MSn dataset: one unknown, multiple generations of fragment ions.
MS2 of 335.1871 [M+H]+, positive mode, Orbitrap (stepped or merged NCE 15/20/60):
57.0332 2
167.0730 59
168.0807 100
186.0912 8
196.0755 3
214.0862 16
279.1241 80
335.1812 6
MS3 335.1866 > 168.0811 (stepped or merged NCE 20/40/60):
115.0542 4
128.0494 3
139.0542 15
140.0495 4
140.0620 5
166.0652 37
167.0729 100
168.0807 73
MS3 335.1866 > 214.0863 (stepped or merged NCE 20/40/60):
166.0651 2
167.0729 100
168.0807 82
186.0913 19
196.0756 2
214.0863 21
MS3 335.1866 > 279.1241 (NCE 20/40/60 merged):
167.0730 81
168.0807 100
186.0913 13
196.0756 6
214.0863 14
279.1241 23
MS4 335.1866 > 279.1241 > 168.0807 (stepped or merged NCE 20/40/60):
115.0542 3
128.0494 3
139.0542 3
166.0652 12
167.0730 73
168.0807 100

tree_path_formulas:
C20H23N4O+ -(C8H13N3O)-> C12H10N+
C20H23N4O+ -(C4H8)-> C16H15N4O+ -(C4H5N3O)-> C12H10N+
FORMULA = C20H22N4O
SMILES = CC(C)(C)n1nccc1NC(=O)c1nc2ccccc2cc1C1CC1
